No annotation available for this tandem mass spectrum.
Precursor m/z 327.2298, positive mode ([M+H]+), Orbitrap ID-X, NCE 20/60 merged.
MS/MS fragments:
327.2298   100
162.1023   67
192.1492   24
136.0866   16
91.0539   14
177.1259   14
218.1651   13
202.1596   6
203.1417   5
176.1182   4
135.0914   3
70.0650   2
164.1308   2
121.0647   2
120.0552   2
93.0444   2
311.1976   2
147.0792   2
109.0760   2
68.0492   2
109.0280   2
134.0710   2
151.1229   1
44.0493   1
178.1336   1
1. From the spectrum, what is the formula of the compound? C18H26N6
2. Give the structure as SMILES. Cc1nc(N2CCN(c3ncncc3C)CC2)cc(C(C)(C)C)n1
